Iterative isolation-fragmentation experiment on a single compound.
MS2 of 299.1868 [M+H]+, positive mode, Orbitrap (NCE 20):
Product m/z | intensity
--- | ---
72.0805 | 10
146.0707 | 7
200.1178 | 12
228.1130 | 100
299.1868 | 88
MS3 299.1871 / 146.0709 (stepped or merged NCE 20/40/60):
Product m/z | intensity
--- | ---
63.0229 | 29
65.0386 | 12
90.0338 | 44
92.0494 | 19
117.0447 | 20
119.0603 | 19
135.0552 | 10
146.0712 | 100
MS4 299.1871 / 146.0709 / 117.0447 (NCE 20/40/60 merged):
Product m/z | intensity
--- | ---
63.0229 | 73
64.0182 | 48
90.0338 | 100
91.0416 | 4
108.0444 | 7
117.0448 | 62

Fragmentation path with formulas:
C17H23N4O+, minus C9H15NO gives C8H8N3+, minus CH3N gives C7H5N2+
Empirical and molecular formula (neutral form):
C17H22N4O
Compound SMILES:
Cc1ccc(C#N)c(N2CCC(C(=O)N3CCCC3)CC2)n1
